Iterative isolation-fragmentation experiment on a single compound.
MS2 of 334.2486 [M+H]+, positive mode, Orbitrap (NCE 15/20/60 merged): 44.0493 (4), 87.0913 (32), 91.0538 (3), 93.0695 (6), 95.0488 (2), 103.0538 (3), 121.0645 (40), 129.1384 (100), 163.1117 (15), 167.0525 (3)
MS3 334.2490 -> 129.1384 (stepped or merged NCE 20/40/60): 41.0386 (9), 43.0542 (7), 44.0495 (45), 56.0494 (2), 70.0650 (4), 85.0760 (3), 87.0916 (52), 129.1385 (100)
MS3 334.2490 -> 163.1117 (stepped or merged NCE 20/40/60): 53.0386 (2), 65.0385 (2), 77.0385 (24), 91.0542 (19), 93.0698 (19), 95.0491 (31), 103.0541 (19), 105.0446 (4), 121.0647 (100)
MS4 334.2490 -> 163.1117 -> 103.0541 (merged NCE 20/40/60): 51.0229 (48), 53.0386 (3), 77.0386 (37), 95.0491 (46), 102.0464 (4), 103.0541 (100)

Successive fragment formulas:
C19H32N3O2+ -(C12H15NO2)-> C7H17N2+
C19H32N3O2+ -(C8H17N3O)-> C11H15O+ -(C3H8O)-> C8H7+
- Assigned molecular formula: C19H31N3O2
- Structure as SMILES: CC(C)Oc1ccc(C(C)NC(=O)N2CCN(C(C)C)CC2)cc1
